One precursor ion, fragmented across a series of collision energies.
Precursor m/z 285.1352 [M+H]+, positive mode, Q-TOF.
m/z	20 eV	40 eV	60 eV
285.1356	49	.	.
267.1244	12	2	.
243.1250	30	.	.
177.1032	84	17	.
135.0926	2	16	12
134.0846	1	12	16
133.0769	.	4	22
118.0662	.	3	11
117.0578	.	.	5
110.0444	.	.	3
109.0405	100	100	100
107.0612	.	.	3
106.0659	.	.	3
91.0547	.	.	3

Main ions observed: 267.1244 C15H15N4O+, 243.1250 C13H15N4O+, 177.1032 C10H13N2O+, 135.0926 C8H11N2+, 134.0846 C8H10N2+, 133.0769 C8H9N2+, 118.0662 C8H8N+, 109.0405 C5H5N2O+. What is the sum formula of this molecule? C15H16N4O2. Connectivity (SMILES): C1Cc2cc(NC(=O)c3cc(C)n[nH]3)ccc2N1C(C)=O.
